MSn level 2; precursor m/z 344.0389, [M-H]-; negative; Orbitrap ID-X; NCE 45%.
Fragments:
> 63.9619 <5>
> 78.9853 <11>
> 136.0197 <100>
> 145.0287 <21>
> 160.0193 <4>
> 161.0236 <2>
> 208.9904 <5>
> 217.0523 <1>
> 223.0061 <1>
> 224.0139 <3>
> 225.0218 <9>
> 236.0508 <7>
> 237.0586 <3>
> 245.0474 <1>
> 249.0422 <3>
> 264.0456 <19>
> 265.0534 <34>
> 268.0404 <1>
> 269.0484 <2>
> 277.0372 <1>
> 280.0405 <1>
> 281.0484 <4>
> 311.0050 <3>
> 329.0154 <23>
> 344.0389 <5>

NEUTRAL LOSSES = CH3 (a methyl radical) to 329.0154
FORMULA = C17H12FNO4S
SMILES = c1(Oc2ccc(S(C)(=O)=O)c3c2CCC3=O)cc(F)cc(C#N)c1
